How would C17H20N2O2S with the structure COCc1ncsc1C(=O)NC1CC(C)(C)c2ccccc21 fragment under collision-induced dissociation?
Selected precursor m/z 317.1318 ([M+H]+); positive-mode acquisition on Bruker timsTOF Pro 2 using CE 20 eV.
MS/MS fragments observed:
**+++ (over 30%)** 141.0121, 145.1015
**++ (5 to 30%)** 156.0116, 173.0383, 317.1323
**+ (up to 5%)** 285.1061
